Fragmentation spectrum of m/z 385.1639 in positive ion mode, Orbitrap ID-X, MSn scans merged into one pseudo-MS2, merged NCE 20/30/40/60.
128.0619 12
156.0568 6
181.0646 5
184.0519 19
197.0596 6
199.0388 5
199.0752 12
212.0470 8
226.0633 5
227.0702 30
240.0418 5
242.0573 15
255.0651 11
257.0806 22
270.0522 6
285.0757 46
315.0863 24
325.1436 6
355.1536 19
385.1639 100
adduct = [M+H]+
neutral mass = 384.1573
formula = C22H24O6
fragments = 355.1536 C21H23O5+, 315.0863 C17H15O6+, 285.0757 C16H13O5+, 257.0806 C15H13O4+, 242.0573 C14H10O4+, 227.0702 C14H11O3+, 184.0519 C12H8O2+, 128.0619 C10H8+
class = Hydrolyzable tannins
np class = Shikimates and Phenylpropanoids > Lignans
name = Schizandrin C
smiles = COc1c2c(cc3c1-c1c(cc4c(c1OC)OCO4)CC(C)C(C)C3)OCO2
